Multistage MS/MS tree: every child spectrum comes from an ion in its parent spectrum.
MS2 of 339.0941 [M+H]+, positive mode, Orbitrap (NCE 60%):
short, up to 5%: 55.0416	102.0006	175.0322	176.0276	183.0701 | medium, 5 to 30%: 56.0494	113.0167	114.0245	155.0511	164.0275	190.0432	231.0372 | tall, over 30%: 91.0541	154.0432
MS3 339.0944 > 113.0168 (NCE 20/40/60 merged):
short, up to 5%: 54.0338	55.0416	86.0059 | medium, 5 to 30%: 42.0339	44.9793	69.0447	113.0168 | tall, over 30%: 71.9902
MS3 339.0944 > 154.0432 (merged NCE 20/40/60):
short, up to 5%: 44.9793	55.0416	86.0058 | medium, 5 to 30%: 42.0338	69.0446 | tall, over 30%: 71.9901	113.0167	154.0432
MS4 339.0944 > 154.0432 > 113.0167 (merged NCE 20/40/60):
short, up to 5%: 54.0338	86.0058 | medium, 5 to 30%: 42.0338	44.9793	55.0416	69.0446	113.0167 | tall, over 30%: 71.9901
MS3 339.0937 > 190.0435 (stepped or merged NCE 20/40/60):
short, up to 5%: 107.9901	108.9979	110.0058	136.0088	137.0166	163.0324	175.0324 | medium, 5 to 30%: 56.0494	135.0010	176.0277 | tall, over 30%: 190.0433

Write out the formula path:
C14H19N4O2S2+ -(C10H14N2O2S)-> C4H5N2S+
C14H19N4O2S2+ -(C8H11NO2S)-> C6H8N3S+ -(C2H3N)-> C4H5N2S+
{"formula": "C14H18N4O2S2", "smiles": "Cc1nsc(N(C)C2CN(S(=O)(=O)Cc3ccccc3)C2)n1"}
